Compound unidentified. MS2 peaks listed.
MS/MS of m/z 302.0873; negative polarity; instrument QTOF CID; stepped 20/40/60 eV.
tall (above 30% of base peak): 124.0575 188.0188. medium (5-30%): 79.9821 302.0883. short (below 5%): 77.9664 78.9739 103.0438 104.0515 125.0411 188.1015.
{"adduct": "[M-H]-", "formula": "C13H18FNO4S", "smiles": "Cc1cc(F)cc(S(=O)(=O)NCC(C(=O)O)C(C)C)c1", "name": "2-[(3-fluoro-5-methylbenzenesulfonamido)methyl]-3-methylbutanoic acid"}
